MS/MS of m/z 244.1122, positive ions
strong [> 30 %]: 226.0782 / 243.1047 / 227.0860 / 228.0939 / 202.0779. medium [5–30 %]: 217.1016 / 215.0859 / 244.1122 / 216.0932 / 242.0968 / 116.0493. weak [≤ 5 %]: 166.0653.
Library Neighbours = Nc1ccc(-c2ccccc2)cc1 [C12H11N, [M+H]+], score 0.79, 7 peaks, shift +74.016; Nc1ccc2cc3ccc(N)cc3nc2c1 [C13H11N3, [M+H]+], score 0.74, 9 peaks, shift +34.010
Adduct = [M+H]+
Formula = C18H13N
Fragments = 243.1047 C18H13N+, 227.0860 C18H11+, 226.0782 C18H10+
Rdbe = 13
Class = Benzenoids > Phenanthrenes and derivatives > Chrysenes
Smiles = c12ccccc1c1cc(N)c3ccccc3c1cc2
Name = 6-Chrysenamine
Instrument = Orbitrap ID-X
Collision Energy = NCE 60%
